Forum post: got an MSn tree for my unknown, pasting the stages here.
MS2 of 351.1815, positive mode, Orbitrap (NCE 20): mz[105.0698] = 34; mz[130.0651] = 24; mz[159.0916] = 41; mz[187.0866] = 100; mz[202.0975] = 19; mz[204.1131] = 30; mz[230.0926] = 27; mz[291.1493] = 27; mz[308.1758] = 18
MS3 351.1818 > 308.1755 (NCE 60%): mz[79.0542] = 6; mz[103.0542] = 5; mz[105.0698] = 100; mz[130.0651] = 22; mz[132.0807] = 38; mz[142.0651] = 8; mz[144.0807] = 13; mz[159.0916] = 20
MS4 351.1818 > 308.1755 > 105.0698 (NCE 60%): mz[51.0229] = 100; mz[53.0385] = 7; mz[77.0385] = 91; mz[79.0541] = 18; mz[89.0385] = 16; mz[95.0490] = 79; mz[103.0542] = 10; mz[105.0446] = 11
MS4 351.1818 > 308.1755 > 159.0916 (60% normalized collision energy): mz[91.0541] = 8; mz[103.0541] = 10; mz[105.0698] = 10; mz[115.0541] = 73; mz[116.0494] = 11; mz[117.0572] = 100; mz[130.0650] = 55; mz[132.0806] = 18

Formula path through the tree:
C20H23N4O2+ -(CHNO)-> C19H22N3O+ -(C11H13N3O)-> C8H9+
C20H23N4O2+ -(CHNO)-> C19H22N3O+ -(C9H11NO)-> C10H11N2+
Ion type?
[M+H]+
MolecularFormula:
C20H22N4O2
What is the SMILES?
CC(NC(=O)C(Cc1c[nH]c2ccccc12)NC(N)=O)c1ccccc1
